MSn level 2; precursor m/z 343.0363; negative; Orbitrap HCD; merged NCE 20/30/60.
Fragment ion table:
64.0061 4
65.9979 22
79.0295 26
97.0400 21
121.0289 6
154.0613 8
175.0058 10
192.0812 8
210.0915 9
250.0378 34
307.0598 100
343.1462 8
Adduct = [M+Cl]-
Formula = C13H13ClN4O3
Neutral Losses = ClH (hydrogen chloride) to 307.0598
Smiles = c1(Cl)cccc(NC(=O)Nc2cc(=O)n(C)c(=O)n2C)c1
